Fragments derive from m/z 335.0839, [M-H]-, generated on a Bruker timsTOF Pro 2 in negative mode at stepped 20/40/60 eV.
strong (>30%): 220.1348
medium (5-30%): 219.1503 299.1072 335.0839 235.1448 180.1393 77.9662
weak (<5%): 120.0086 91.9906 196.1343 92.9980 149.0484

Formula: C13H21ClN2O4S
Smiles: C(C)N(CC(CC)CC)C(=O)c1cc(S(N)(=O)=O)c(Cl)o1
